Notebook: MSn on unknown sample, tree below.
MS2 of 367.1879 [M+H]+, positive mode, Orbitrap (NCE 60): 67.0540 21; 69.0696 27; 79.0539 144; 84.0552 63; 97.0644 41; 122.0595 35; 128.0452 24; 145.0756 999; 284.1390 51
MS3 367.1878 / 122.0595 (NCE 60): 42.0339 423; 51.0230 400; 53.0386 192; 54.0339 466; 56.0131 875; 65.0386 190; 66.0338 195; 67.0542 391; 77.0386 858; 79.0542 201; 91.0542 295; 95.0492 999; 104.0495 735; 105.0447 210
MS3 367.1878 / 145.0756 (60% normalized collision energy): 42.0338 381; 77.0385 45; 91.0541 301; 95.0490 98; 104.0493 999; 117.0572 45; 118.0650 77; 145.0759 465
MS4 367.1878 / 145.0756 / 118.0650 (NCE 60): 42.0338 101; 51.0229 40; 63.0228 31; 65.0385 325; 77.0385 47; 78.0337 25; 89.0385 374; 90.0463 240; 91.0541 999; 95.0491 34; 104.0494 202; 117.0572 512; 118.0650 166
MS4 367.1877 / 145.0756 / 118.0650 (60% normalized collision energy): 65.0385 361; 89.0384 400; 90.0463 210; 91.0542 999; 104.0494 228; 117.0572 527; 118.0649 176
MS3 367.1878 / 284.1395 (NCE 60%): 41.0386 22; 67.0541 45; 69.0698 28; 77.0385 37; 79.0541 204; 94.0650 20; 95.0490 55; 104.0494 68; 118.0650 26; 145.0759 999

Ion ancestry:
C19H23N6O2+, minus C12H15N5O gives C7H8NO+
C19H23N6O2+, minus C10H14N4O2 gives C9H9N2+, minus CHN gives C8H8N+
C19H23N6O2+, minus C10H14N4O2 gives C9H9N2+, minus CHN gives C8H8N+
C19H23N6O2+, minus C3H5N3 gives C16H18N3O2+
{"formula": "C19H22N6O2", "smiles": "n1(C)ncnc1C(=O)NC1CC(Cn2ccnc2-c2ccccc2)CC1O"}
